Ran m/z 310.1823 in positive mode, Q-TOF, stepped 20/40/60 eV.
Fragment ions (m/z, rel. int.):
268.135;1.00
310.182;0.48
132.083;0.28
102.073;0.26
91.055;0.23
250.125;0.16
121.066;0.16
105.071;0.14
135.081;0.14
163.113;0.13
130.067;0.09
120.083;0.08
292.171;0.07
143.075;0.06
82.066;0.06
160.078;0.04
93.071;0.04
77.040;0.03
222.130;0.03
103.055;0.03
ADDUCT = [M+H]+
FRAGMENTS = 268.135 C14H19FNO3+; 250.125 C14H17FNO2+; 132.083 C6H11FNO+; 130.067 C6H9FNO+; 120.083 C5H11FNO+; 105.071 C5H10FO+; 102.073 C5H9FN+; 91.055 C4H8FO+
FORMULA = C17H24FNO3
GROUPS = amide; alcohol; benzene ring; pyrrolidine
SMILES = Cc1ccc(C(C)C)c(OCC(=O)N2CC(F)CC2CO)c1
